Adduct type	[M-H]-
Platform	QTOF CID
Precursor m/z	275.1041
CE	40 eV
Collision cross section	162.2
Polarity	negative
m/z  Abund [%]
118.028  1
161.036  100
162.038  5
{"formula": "C14H16N2O4", "fragments": "161.036 C8H5N2O2-", "rdbe": "8", "groups": "ester, benzene ring, pyrimidine", "smiles": "c1cccc2c(=O)n(CCC(=O)OC(C)C)c(=O)[nH]c12"}
